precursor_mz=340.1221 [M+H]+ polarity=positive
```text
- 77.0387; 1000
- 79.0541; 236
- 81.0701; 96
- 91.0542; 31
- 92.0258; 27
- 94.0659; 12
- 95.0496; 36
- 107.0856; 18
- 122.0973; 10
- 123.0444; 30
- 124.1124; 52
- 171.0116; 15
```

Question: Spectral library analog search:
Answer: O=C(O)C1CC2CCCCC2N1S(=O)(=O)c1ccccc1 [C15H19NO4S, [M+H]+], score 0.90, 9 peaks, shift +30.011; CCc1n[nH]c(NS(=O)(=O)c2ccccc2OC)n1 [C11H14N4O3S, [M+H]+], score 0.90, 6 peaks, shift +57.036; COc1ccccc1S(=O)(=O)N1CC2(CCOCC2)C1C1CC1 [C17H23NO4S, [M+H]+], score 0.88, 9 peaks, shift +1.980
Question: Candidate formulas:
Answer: C12H17F4N5S (+2.2 ppm), C16H21NO5S (+2.3 ppm), C14H15F6N3 (-6.5 ppm); 64 CHNOPSFCl formulas within 10 ppm
Question: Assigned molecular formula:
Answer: C16H21NO5S
Question: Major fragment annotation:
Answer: 124.1124 C8H14N+; 95.0496 C6H7O+; 81.0701 C6H9+; 79.0541 C6H7+; 77.0387 C6H5+
Question: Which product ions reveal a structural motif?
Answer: 77.0387 = phenyl
Question: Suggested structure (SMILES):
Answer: COc1ccccc1S(=O)(=O)N1C(C(=O)O)CC2CCCCC21
Question: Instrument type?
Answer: Bruker timsTOF Pro 2
Question: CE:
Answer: 60 eV
Question: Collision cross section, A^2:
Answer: 166.8
